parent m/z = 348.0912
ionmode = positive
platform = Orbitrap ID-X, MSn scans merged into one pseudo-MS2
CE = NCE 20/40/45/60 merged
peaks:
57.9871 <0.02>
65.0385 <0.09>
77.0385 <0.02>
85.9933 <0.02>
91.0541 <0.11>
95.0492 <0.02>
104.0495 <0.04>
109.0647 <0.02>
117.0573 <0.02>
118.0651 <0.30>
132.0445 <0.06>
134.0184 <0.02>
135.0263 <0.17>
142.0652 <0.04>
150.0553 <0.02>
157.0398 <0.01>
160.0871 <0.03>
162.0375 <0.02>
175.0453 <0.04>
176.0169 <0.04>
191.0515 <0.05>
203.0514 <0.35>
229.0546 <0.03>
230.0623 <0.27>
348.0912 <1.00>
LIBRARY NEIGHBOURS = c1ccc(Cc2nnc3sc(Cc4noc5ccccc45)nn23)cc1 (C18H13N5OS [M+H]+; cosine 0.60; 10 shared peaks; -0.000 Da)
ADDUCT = [M+H]+
NEUTRAL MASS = 347.0841
FORMULA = C18H13N5OS
FRAGMENTS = 132.0445 C8H6NO+, 104.0495 C7H6N+, 91.0541 C7H7+
SMILES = Cc1cccc(-c2nnc3sc(Cc4noc5ccccc45)nn23)c1
